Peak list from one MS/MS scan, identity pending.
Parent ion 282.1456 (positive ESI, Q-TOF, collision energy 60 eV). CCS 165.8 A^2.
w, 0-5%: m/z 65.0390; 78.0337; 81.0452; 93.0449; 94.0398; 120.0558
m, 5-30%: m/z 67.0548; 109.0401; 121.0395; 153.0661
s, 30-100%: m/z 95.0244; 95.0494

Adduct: [M+H]+
Neutral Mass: 281.1376
Precursor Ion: C13H20N3O4+
Formula: C13H19N3O4
Smiles: COCCn1ccc(C(=O)NC2CCCC2C(=O)O)n1
